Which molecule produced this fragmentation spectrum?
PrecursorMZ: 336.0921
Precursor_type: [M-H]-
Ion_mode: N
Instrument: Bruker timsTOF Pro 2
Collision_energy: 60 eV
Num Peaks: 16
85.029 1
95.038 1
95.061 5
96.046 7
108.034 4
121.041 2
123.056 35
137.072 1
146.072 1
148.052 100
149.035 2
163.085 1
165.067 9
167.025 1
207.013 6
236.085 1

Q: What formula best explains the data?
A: C16H17ClFN3O2
Q: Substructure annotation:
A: amide; benzene ring; aryl fluoride; aryl chloride
Q: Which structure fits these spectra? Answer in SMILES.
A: Cc1nc(C(=O)NC(C)(C)c2cccc(Cl)c2F)c(=O)[nH]c1C
Q: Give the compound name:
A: N-[2-(3-chloro-2-fluorophenyl)propan-2-yl]-5,6-dimethyl-3-oxo-3,4-dihydropyrazine-2-carboxamide
